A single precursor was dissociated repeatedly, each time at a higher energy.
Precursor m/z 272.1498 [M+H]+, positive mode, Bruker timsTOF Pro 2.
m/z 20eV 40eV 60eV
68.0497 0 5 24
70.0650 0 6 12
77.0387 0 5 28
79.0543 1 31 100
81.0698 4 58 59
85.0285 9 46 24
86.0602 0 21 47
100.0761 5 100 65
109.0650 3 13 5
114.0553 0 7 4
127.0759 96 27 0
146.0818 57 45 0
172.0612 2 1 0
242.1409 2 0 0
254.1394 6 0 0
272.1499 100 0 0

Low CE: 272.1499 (C13H22NO5+) most intense. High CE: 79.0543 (C6H7+) most intense.
1. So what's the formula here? C13H21NO5
2. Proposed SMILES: COC1(C(=O)O)CCN(C(=O)CCC2CCCO2)C1
